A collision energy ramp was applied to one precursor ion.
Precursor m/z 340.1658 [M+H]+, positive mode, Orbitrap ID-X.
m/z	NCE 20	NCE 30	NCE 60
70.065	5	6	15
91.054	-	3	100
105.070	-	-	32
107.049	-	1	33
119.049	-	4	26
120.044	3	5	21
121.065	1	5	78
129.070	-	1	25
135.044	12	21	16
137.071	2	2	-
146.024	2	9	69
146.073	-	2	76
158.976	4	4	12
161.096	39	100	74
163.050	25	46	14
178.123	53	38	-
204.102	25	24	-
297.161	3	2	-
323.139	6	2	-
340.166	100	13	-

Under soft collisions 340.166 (C19H22N3O3+) leads; under hard collisions 91.054 (C7H7+) leads.
Fragments	204.102 C12H14NO2+; 178.123 C11H16NO+; 163.050 C8H7N2O2+; 161.096 C11H13O+; 146.073 C10H10O+; 146.024 C8H4NO2+; 129.070 C10H9+; 121.065 C8H9O+
Formula	C19H21N3O3
Smiles	c1cc(C(N)=O)ccc1NC(=O)N1CCC(c2ccc(OC)cc2)C1
